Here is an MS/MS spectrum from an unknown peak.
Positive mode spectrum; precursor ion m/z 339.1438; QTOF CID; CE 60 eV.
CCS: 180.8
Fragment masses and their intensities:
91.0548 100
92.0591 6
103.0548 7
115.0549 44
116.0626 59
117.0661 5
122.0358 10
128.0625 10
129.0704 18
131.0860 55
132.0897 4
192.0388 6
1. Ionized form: [M+H]+
2. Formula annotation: C16H17F3N4O
3. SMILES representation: O=C(NCc1ccc(C2CC2)cc1)Nc1cnn(CC(F)(F)F)c1
